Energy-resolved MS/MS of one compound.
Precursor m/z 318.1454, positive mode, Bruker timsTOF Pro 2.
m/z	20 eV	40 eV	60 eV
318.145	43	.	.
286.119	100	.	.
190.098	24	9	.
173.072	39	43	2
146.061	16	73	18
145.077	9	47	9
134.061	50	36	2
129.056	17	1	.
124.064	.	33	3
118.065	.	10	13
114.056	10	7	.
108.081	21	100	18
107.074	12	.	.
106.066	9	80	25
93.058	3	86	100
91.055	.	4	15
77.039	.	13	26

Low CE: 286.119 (C15H16N3O3+) most intense. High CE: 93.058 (C6H7N+) most intense.
How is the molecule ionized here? [M+H]+. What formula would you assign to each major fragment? 286.119 C15H16N3O3+, 190.098 C10H12N3O+, 146.061 C9H8NO+, 134.061 C8H8NO+, 124.064 C6H8N2O+, 118.065 C8H8N+, 108.081 C7H10N+, 107.074 C7H9N+. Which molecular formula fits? C16H19N3O4. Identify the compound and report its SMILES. COC(=O)CC(C)c1nc(CC(=O)N(C)c2ccccc2)no1.
